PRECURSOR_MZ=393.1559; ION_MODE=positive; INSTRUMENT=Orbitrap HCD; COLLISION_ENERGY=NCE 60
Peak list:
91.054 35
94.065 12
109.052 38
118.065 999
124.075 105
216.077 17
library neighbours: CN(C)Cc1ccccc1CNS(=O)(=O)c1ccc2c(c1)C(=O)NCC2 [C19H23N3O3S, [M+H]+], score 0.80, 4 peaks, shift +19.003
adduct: [M+H]+
formula: C21H20N4O4
precursor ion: C21H21N4O4+
diagnostic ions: 91.054 = benzyl/tropylium
smiles: c1ccc(OC)c(NC(=O)Cc2noc(C3Cc4ccccc4N3C(C)=O)n2)c1
